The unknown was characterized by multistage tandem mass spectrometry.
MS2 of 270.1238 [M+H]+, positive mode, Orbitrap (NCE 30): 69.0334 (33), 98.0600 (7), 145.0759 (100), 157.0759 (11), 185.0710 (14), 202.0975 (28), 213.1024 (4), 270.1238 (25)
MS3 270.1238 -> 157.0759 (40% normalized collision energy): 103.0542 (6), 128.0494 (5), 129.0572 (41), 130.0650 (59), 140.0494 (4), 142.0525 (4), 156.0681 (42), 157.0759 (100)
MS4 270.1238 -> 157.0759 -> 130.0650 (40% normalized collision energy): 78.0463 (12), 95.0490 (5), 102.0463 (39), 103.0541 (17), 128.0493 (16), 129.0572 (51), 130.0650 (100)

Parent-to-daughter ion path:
C15H16N3O2+ -(C5H7NO2)-> C10H9N2+ -(CHN)-> C9H8N+
Give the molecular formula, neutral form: C15H15N3O2. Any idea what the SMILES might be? O=C(CNC(=O)C1CC1)Nc1cccc2ncccc12.
